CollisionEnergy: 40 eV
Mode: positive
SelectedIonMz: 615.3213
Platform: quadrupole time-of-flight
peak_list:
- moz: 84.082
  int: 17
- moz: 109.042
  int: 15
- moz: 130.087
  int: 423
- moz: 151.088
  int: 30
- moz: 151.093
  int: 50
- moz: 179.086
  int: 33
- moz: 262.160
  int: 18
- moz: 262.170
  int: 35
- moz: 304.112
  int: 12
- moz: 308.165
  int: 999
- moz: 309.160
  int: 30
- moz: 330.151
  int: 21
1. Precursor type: [2M+H]+
2. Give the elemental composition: C17H22FNO3
3. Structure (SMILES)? CC(CCc1ccccc1F)C(=O)N1CCC(C)(C(=O)O)C1
4. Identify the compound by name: 1-[4-(2-fluorophenyl)-2-methylbutanoyl]-3-methylpyrrolidine-3-carboxylic acid
